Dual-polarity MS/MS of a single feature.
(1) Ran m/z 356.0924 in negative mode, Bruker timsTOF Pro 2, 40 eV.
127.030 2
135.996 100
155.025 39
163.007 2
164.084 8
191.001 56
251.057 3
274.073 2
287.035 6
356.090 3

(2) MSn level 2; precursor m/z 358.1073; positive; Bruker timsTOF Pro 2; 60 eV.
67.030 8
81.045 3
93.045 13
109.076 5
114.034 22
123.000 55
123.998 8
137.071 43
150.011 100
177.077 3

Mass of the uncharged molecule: 357.0997 from 356.0924 as [M-H]-, 357.1000 from 358.1073 as [M+H]+.
{"formula": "C17H16ClN5O2", "fragments": "from the [M+H]+ precursor, 177.077 C8H9N4O+, 150.011 C8H5ClN+, 123.000 C7H4Cl+, 114.034 C8H4N+, 81.045 C4H5N2+", "smiles": "N#Cc1ccc(CNC(=O)c2cc(N3CCOCC3)ncn2)cc1Cl"}
